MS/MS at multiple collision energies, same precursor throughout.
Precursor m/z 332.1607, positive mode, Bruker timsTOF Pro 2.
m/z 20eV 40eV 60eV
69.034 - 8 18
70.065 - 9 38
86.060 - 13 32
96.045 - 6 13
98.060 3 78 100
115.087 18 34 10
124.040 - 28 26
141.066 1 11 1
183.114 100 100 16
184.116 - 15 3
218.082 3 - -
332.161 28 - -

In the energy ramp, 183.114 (C9H15N2O2+) starts as the base peak and 98.060 (C5H8NO+) ends as it.
{"adduct": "[M+H]+", "fragments": "183.114 C9H15N2O2+, 141.066 C6H9N2O2+, 124.040 C6H6NO2+, 115.087 C5H11N2O+, 98.060 C5H8NO+, 96.045 C5H6NO+, 86.060 C4H8NO+, 70.065 C4H8N+", "formula": "C17H21N3O4", "smiles": "COc1cc(C#N)ccc1OCCCC(=O)N1CCC(C(N)=O)C1", "name": "1-[4-(4-cyano-2-methoxyphenoxy)butanoyl]pyrrolidine-3-carboxamide"}
